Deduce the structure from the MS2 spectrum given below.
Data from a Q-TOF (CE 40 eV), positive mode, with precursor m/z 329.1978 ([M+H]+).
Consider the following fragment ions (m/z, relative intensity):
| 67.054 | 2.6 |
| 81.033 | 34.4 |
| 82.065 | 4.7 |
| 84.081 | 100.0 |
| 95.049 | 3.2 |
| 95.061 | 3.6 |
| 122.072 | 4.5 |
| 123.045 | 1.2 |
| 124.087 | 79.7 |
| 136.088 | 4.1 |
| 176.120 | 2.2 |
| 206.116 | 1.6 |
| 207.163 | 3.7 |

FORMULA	C18H24N4O2
SMILES	Cc1ccc(N(C)C2CCN(C(=O)CCc3ccco3)CC2)nn1
